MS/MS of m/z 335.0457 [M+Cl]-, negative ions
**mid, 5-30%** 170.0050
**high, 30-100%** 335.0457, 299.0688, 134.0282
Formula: C10H15F3N2O3S
Fragments: 299.0688 C10H14F3N2O3S-; 134.0282 C4H8NO2S-
Smiles: O=C(NCC1(C(F)(F)F)CC1)N1CCS(=O)(=O)CC1
Instrument: Orbitrap ID-X
Collision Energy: 20% (normalized)
